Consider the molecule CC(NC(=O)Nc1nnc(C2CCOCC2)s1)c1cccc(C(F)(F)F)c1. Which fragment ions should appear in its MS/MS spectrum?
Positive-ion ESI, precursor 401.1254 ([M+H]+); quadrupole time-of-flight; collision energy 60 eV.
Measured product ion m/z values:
  Peak m/z          I
---------------------
   75.0013         32
  100.0216          7
  126.0381         11
  128.0278         10
  133.0458         31
  140.0281         17
  141.0354         11
  142.0438          8
  152.0284         11
  153.0460         30
  156.0600         14
  166.0440          9
  168.0594         39
  173.0576          7
  186.0701        100
  194.0391          7
CCS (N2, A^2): 194.4
